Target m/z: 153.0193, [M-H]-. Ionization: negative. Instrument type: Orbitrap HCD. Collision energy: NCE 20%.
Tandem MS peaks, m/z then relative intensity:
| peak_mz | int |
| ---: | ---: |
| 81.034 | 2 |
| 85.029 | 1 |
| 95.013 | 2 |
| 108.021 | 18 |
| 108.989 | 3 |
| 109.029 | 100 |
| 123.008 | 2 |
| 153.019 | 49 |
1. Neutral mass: 154.0266
2. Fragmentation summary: 109.029 C6H5O2-, 108.021 C6H4O2-
3. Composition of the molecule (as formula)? C7H6O4
4. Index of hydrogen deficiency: 5
5. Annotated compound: 2,5-DIHYDROXYBENZOIC ACID
6. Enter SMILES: O=C(O)c1cc(O)ccc1O
